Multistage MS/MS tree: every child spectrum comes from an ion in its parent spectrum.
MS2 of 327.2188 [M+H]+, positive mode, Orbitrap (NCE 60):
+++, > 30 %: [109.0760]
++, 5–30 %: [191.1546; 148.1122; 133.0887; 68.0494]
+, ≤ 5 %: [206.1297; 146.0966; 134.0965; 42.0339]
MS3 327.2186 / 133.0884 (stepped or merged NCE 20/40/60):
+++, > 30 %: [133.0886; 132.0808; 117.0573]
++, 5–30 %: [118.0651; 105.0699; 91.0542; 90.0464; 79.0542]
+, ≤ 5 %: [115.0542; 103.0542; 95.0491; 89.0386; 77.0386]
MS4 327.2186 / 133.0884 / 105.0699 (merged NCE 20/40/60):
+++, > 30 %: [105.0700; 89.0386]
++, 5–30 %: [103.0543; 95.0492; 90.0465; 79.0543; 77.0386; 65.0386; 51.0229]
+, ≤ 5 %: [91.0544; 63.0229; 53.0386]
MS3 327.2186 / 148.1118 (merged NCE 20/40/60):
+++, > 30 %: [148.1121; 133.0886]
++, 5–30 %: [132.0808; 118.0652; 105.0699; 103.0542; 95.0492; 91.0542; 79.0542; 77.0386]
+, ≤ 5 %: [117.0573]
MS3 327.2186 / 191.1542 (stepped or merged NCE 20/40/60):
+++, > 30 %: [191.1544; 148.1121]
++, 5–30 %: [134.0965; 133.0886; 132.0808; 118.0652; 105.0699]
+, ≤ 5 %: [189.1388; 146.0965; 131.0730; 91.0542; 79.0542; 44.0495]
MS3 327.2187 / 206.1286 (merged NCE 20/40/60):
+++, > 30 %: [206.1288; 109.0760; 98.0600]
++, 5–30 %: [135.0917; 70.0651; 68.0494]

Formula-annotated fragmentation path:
C19H27N4O+, minus C10H16N3O gives C9H11N+, minus CH2N gives C8H9+
C19H27N4O+, minus C9H13N3O gives C10H14N+
C19H27N4O+, minus C7H8N2O gives C12H19N2+
C19H27N4O+, minus C8H11N gives C11H16N3O+
Q: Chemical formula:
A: C19H26N4O
Q: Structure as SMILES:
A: Cc1cccc(N2CCN(C(=O)Cc3c(C)n[nH]c3C)CC2)c1C
